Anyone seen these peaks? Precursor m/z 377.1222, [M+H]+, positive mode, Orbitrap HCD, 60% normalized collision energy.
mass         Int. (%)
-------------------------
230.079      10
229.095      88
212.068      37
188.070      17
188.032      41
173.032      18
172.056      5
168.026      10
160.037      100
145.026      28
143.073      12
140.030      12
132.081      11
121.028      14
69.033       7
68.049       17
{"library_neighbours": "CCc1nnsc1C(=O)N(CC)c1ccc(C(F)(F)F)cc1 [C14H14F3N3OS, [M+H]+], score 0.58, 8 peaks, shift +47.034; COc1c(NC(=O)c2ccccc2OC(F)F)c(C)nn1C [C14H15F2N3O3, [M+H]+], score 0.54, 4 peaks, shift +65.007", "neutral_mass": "376.1147", "formula": "C18H15F3N4O2", "fragments": "212.068 C11H9F3N+; 188.032 C8H5F3NO+; 160.037 C7H5F3N+; 145.026 C7H4F3+; 68.049 C4H6N+", "smiles": "FC(F)(F)c1ccc(NC(=O)CCCn2nnc3ccccc3c2=O)cc1"}
